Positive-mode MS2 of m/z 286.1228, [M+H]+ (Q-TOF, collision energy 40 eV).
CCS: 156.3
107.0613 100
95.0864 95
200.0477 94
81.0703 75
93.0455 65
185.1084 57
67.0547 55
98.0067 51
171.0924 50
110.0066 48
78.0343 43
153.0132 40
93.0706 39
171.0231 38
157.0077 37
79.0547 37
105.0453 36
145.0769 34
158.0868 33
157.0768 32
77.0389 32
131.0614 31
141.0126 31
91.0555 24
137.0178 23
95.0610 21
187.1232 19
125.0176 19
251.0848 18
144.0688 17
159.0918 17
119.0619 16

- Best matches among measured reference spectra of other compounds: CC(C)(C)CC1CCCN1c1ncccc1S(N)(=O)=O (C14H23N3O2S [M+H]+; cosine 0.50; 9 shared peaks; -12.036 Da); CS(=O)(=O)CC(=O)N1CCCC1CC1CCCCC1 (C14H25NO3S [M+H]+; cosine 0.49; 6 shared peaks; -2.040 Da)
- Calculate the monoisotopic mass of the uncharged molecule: 285.1147
- Candidate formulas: C20H15NO (+0.6 ppm), C12H19N3O3S (+2.8 ppm), C9H17F2N3O5 (+6.7 ppm), C7H17F2N7OS (-9.9 ppm); 29 CHNOPSFCl formulas within 10 ppm
- So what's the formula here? C12H19N3O3S
- Label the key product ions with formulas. 185.1084 C12H13N2+, 107.0613 C6H7N2+, 95.0864 C7H11+, 93.0455 C5H5N2+, 81.0703 C6H9+
- Which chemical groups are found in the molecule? alcohol, sulfonamide, pyridine
- Predicted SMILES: O=S(N)(=O)c1cccnc1N1CCCC(C)(O)CC1
- Known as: 2-(4-hydroxy-4-methylazepan-1-yl)pyridine-3-sulfonamide
